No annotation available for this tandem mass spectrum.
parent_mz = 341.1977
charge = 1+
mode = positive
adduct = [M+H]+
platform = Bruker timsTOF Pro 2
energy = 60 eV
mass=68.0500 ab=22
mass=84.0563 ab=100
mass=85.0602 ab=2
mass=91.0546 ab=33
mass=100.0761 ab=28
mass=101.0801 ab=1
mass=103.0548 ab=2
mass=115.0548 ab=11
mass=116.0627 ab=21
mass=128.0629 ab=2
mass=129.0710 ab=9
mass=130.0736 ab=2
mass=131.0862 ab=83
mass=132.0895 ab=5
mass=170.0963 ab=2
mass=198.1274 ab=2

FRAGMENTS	131.0862 C10H11+, 100.0761 C5H10NO+, 91.0546 C7H7+, 84.0563 C3H6N3+, 68.0500 C4H6N+
FORMULA	C19H24N4O2
SMILES	COC1CC(c2nncn2C)N(C(=O)Cc2ccc3c(c2)CCC3)C1
